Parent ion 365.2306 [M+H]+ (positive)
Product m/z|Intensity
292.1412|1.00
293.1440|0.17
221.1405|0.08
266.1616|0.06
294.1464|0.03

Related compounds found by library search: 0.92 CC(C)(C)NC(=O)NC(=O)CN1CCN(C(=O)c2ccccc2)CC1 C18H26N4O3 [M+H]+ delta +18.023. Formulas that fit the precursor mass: C25H32S (+2.3 ppm), C17H28N6O3 (+2.8 ppm), C22H36S2 (-6.9 ppm); 31 CHNOPSFCl formulas within 10 ppm. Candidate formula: C17H28N6O3. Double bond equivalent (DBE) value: 7. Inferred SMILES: COc1ccnc(N2CCN(C(C)C(=O)NC(=O)NC(C)(C)C)CC2)n1. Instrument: Bruker timsTOF Pro 2. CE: 20 eV. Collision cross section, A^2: 189.2.
